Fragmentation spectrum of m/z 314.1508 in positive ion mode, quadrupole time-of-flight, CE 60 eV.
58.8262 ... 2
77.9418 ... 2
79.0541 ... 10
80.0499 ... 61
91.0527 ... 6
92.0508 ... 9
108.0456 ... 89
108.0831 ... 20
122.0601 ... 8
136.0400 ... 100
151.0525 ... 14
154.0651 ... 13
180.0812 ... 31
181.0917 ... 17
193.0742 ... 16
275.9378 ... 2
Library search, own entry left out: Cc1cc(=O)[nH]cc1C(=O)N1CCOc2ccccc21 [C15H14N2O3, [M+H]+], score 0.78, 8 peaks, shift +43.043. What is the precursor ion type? [M+H]+. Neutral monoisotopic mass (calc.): 313.1426. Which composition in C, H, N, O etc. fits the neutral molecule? C17H19N3O3. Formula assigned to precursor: C17H20N3O3+. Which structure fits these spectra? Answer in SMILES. CCOc1nc(C)ccc1C(=O)Nc1cc(C(N)=O)ccc1C.
